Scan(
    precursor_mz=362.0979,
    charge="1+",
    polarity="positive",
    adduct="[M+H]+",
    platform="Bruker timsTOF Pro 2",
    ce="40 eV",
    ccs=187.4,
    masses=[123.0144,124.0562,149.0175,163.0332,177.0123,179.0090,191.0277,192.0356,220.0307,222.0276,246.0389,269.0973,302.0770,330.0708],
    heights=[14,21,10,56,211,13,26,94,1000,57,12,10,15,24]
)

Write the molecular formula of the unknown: C17H16FN3O3S. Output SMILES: COCc1nc(OC)c2c(C)c(C(=O)Nc3ccc(F)cc3)sc2n1. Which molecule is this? N-(4-fluorophenyl)-4-methoxy-2-(methoxymethyl)-5-methylthieno[2,3-d]pyrimidine-6-carboxamide.
